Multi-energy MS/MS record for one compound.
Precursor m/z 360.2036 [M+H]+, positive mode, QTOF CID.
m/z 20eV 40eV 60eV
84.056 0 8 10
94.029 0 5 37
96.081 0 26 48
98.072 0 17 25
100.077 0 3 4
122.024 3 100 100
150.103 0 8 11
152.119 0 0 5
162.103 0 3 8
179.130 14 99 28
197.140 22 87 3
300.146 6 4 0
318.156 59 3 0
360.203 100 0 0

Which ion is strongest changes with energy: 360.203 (C18H26N5O3+) at the low end, 122.024 (C6H4NO2+) at the high end.
Fragments: 318.156 C15H20N5O3+; 197.140 C9H17N4O+; 179.130 C9H15N4+; 150.103 C8H12N3+; 122.024 C6H4NO2+; 98.072 C4H8N3+; 96.081 C6H10N+; 94.029 C5H4NO+
Formula: C18H25N5O3
Smiles: c1(C(=O)N2CCCC(O)(Cc3nncn3C)C2)ccc(OC(C)C)nc1
